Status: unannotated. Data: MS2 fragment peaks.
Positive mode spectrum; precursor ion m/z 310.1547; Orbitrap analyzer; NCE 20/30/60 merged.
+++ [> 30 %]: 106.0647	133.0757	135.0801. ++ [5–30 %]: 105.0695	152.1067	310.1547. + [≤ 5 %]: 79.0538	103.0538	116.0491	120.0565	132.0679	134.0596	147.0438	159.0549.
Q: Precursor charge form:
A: [M+H]+
Q: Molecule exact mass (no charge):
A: 309.1477
Q: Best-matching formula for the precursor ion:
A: C18H20N3O2+
Q: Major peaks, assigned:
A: 152.1067 C9H14NO+, 135.0801 C9H11O+, 133.0757 C8H9N2+, 106.0647 C7H8N+, 105.0695 C8H9+, 79.0538 C6H7+
Q: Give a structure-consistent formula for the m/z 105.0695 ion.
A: C8H9+
Q: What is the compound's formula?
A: C18H19N3O2
Q: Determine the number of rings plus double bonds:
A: 11
Q: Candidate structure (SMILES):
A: COc1cccc(CCNC(=O)Nc2c[nH]c3ccccc23)c1
